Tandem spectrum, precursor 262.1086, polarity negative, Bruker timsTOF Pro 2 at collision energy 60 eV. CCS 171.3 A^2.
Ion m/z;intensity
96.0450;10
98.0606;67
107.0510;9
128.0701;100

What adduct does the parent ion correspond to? [M-H]-. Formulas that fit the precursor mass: C14H17NO4 (+0.5 ppm), C7H14FN7O3 (+6.3 ppm), C12H16F3NO2 (+9.7 ppm); 15 CHNOPSFCl formulas within 10 ppm. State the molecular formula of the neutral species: C14H17NO4. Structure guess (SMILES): O=C(NCc1cccc(C(=O)O)c1)C1CCCOC1.
